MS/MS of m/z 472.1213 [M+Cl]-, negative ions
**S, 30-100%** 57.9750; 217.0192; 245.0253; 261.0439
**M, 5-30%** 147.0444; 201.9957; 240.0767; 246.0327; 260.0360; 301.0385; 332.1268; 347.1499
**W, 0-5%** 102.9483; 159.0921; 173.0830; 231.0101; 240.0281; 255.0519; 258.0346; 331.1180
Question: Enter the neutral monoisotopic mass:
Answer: 437.1522
Question: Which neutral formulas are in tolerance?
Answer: C22H23N5O3S (-0.6 ppm), C14H31Cl2FN5O3P (-1.5 ppm), C19H21F6N3O2 (-4.3 ppm); 99 CHNOPSFCl formulas within 5 ppm
Question: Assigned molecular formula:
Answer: C22H23N5O3S
Question: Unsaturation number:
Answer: 14
Question: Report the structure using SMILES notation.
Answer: COc1cccc2cc(-c3nnc(SCC(=O)Nc4ccccc4C(C)C)n3N)oc12
Question: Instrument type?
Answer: Orbitrap ID-X
Question: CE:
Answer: NCE 60%
